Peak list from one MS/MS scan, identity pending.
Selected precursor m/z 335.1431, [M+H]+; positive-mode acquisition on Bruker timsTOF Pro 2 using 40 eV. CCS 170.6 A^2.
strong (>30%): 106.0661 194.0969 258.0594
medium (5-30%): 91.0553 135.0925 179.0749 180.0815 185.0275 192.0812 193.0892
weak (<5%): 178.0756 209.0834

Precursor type [M+H]+; M(neutral) = 335.1431 - 1.0073 = 334.1358 Da.
Accurate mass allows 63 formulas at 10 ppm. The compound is C17H22N2O3S (+2.1 ppm, 8 rings plus double bonds).
Subformula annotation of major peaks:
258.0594 C14H12NO2S+, loss of C3H11NO
185.0275 C8H9O3S+, loss of C9H14N2
135.0925 C8H11N2+, loss of C9H12O3S
106.0661 C7H8N+, loss of C10H15NO3S
91.0553 C7H7+, loss of C10H16N2O3S; benzyl/tropylium
Portions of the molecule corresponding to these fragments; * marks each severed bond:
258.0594 *Cc1ccccc1NS(=O)(=O)c1ccccc1C*
185.0275 *S(=O)(=O)c1ccccc1COC
106.0661 *Cc1ccccc1N*
Annotation: COCc1ccccc1S(=O)(=O)Nc1ccccc1CN(C)C, C17H22N2O3S
